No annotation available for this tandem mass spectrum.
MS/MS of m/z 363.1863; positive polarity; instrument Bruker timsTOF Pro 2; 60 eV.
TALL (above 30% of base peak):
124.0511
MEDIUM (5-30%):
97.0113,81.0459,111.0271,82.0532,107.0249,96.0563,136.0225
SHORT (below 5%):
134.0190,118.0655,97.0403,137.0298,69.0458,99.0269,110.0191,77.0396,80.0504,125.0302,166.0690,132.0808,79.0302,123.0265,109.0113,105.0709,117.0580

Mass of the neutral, [M+H]+ basis: 363.1863 - 1.0073 = 362.1790 Da
59 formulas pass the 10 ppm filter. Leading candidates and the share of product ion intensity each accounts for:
C15H27FN4O3S +0.6 ppm, 100%
C18H26N4O2S +3.8 ppm, 100%
C15H30N4O2S2 -5.5 ppm, 90%
C13H27ClN8S +6.2 ppm, 98%
Result: C18H26N4O2S (+3.8 ppm, RDBE 8). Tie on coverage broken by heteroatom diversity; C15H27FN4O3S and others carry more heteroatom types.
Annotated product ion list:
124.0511 C5H6N3O+, loss of C13H21NOS
111.0271 C6H7S+, loss of C12H20N4O2
97.0113 C5H5S+, loss of C13H22N4O2
82.0532 C4H6N2+, loss of C14H21N2O2S
81.0459 C4H5N2+, loss of C14H22N2O2S
Bond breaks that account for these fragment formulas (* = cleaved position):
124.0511 *C(=O)Nc1cnn(*)c1C
111.0271 *CC(*)c1ccsc1
97.0113 *C(*)c1ccsc1
82.0532 *c1cnn(*)c1C
Record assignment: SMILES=CCC(C)n1ncc(NC(=O)N2CC(C)OC(c3ccsc3)C2)c1C; formula=C18H26N4O2S
